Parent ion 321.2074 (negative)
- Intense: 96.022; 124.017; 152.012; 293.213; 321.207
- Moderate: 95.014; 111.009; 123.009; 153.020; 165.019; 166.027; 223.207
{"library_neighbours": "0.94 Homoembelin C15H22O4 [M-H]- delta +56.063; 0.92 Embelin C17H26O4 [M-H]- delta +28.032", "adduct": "[M-H]-", "formula": "C19H30O4", "fragments": "152.012 C7H4O4-, 124.017 C6H4O3-, 96.022 C5H4O2-", "class": "Organic oxygen compounds > Organooxygen compounds", "np_class": "Polyketides > Aromatic polyketides", "name": "Rapanone", "smiles": "CCCCCCCCCCCCCC1=C(O)C(=O)C=C(O)C1=O", "main_genus": "Ardisia", "instrument": "Orbitrap ID-X", "collision_energy": "60% (normalized)"}
